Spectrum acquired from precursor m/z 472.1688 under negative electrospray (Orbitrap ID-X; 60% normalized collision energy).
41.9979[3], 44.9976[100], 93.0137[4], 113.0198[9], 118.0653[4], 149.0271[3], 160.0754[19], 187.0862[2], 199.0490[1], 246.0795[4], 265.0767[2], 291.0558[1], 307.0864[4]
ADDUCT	[M+HCOO]-
FORMULA	C23H23F2N3O3
SMILES	CC(=O)Nc1ccc2c(c1)CN(C(=O)c1c(F)cccc1F)C(C(=O)N1CCCC1)C2
NAME	N-[2-(2,6-DIFLUOROBENZOYL)-3-(PYRROLIDINE-1-CARBONYL)-1,2,3,4-TETRAHYDROISOQUINOLIN-7-YL]ACETAMIDE
